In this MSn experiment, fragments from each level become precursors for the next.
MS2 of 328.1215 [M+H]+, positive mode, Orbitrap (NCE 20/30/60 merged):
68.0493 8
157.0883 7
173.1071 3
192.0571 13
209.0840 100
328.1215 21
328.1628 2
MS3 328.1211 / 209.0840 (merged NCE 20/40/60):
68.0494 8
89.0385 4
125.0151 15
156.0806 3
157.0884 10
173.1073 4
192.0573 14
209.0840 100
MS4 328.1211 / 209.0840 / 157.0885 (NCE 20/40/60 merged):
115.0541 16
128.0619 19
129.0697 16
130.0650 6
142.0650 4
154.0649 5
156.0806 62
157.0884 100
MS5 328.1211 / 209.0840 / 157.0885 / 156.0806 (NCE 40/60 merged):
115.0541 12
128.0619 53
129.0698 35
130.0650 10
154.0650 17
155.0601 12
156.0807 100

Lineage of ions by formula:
C18H19ClN3O+, minus C7H5NO gives C11H14ClN2+, minus ClH3N gives C11H11N+, minus H gives C11H10N+
- Assigned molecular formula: C18H18ClN3O
- Propose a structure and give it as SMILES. Cc1ccc(N(C(=O)Nc2ccccc2)C2=NCCC2)cc1Cl
